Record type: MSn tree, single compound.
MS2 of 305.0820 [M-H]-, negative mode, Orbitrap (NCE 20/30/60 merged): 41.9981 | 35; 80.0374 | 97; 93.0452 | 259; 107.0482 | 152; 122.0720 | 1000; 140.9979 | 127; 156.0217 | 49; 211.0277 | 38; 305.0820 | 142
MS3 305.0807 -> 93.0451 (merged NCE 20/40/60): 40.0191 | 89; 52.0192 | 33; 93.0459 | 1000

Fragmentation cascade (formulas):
C14H14ClN4O2- -(C9H9ClN2O2)-> C5H5N2-
- Chemical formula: C14H15ClN4O2
- Top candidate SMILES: c1cc(OC)c(NC(=O)N2CCc3nc[nH]c3C2)cc1Cl
- Any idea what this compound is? N-(5-CHLORO-2-METHOXYPHENYL)-1H,4H,5H,6H,7H-IMIDAZO[4,5-C]PYRIDINE-5-CARBOXAMIDE
